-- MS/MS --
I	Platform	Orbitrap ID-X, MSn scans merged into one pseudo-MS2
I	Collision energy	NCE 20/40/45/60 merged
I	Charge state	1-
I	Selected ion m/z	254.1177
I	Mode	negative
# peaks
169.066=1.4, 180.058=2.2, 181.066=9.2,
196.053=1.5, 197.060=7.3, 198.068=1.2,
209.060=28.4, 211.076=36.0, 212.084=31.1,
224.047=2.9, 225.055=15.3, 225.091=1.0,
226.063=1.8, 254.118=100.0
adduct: [M-H]-
formula: C16H17NO2
fragments: 212.084 C14H12O2-, 211.076 C14H11O2-, 209.060 C14H9O2-
class: Organoheterocyclic compounds / Benzazepines
smiles: Oc1cc2c(cc1O)C(c1ccccc1)CNCC2
